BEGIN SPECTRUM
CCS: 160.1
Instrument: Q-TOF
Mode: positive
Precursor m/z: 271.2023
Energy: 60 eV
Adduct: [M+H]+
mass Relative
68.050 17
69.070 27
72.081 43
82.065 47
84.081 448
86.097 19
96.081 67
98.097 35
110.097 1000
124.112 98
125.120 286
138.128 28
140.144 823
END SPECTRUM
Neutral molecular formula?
C14H26N2O3
Output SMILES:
CC(C)C(C(=O)N(C)C(C)C(=O)O)N1CCCCC1
